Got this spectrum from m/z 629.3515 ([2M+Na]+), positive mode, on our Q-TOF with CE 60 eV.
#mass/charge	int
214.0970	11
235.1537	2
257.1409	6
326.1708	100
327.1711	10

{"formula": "C14H21N7O", "fragments": "326.1708 C14H21N7NaO+", "rdbe": "8", "smiles": "CN(C)C1CN(C(=O)CCc2cn[nH]c2)CC1n1ccnn1"}
